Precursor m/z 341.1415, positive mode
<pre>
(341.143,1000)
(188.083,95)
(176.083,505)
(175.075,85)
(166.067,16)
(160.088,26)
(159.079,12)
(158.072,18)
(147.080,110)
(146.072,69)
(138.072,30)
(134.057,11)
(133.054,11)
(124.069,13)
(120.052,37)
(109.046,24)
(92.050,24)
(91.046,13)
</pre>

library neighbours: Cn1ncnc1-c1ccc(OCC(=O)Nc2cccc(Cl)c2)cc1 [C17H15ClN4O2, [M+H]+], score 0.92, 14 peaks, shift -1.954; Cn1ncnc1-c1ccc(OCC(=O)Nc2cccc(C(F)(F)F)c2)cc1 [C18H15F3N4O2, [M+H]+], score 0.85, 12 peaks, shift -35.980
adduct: [M+H]+
neutral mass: 340.1336
formula: C18H17FN4O2
precursor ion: C18H18FN4O2+
diagnostic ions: 109.046 = fluorobenzyl
smiles: c1(F)cc(NC(=O)COc2ccc(-c3ncnn3C)cc2)ccc1C
instrument: Bruker timsTOF Pro 2
collision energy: stepped 20/40/60 eV
ccs: 190.7
